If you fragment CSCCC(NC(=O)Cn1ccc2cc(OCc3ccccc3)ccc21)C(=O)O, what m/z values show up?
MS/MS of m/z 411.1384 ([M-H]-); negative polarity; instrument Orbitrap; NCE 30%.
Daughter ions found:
46.9955 25
131.0366 19
144.0444 73
147.0314 37
148.0426 100
215.0809 33
276.0918 31
320.0816 21
